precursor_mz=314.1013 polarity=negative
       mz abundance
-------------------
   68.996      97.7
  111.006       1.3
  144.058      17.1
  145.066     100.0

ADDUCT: [M-H]-
FORMULA: C15H16F3NO3
PRECURSOR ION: C15H15F3NO3-
FRAGMENTS: 145.066 C10H9O-, 144.058 C10H8O-, 68.996 CF3-
RDBE: 7
SMILES: Cc1cc2cc(C(=O)NCCC(O)C(F)(F)F)oc2cc1C
INSTRUMENT: Bruker timsTOF Pro 2
COLLISION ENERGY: 60 eV
CCS: 175.4
